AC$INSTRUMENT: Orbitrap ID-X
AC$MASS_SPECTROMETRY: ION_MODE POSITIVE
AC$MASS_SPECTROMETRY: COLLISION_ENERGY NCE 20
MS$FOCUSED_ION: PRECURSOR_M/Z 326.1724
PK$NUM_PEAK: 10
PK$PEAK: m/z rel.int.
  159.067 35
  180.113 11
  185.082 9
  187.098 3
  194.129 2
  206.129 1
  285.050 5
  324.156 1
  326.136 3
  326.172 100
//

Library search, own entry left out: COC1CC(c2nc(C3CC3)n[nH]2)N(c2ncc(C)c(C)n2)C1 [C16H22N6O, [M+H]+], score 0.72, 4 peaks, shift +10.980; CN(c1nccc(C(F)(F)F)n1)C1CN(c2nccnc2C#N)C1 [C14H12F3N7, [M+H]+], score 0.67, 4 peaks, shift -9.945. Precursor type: [M+H]+. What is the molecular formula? C16H19N7O. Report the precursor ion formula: C16H20N7O+. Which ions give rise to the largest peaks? 185.082 C10H9N4+, 180.113 C9H14N3O+, 159.067 C8H7N4+. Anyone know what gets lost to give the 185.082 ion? C6H11N3O. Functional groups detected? nitrile; piperidine; pyrimidine. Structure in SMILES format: Cn1nc(C2CCN(c3nccc(C#N)n3)CC2)n(C2CC2)c1=O.
